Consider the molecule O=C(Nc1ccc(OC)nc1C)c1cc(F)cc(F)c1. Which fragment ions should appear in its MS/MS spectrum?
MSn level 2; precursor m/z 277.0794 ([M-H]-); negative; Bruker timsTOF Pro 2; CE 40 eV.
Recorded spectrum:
         idx         Mass    intensity
           1       73.009         0.03
           2       93.015         0.16
           3      113.020         0.14
           4      121.040         0.11
           5      148.028         0.03
           6      149.035         1.00
           7      234.061         0.04
           8      244.047         0.03
           9      247.033         0.03
          10      262.056         0.16
